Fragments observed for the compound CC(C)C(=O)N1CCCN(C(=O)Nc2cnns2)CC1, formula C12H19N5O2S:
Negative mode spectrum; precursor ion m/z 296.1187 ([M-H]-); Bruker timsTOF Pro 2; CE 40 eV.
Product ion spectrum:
- 70.9837[100]
- 140.0049[15]
- 114.0925[11]
- 86.0613[11]
- 128.1077[9]
- 97.9710[8]
- 98.0068[4]
- 69.9765[2]
- 96.9994[2]
